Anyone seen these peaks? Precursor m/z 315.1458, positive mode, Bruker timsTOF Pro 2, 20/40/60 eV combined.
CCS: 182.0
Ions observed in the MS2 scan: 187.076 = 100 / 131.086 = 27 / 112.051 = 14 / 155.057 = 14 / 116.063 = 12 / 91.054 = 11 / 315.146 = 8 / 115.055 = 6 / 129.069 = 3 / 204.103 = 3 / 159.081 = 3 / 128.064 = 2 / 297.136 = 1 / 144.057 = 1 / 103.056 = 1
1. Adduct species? [M+H]+
2. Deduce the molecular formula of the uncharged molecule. C16H18N4O3
3. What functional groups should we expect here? amide, benzene ring, furan
4. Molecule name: 3,4,7-trimethyl-N-[2-(5-oxo-4,5-dihydro-1H-1,2,4-triazol-3-yl)ethyl]-1-benzofuran-2-carboxamide
5. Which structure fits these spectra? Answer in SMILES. Cc1ccc(C)c2c(C)c(C(=O)NCCc3n[nH]c(=O)[nH]3)oc12
